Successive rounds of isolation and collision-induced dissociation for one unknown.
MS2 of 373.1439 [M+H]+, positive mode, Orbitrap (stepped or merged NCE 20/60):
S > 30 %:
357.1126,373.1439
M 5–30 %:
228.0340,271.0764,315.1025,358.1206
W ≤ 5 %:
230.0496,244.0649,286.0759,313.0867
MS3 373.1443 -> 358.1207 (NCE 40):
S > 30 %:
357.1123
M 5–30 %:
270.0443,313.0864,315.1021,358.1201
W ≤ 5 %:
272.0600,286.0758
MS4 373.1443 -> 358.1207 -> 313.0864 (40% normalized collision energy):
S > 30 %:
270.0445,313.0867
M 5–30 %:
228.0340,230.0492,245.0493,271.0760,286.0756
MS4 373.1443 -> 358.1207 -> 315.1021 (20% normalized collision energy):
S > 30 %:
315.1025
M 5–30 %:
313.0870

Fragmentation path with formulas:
C17H21N6O2S+ -(CH3)-> C16H18N6O2S+ -(C2H5O)-> C14H13N6OS+
C17H21N6O2S+ -(CH3)-> C16H18N6O2S+ -(C2H3O)-> C14H15N6OS+
Top-ranked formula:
C17H20N6O2S
Predicted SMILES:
c1(-c2nc(N3CCOCC3)c3sc(C(C)(C)O)cc3n2)cnc(N)nc1
